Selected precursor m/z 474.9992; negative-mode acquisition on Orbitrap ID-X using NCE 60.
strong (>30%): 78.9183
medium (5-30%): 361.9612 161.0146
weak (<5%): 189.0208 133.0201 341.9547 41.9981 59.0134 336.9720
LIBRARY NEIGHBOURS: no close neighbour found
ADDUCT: [M+Cl]-
NEUTRAL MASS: 440.0296
FORMULA: C17H15BrF2N4O3
GROUPS: amide; alcohol; aniline nitrogen; benzene ring; imidazole; aryl fluoride; aryl bromide
SMILES: Cn1cnc2c(F)c(Nc3ccc(Br)cc3F)c(C(=O)NOCCO)cc21
NAME: Binimetinib
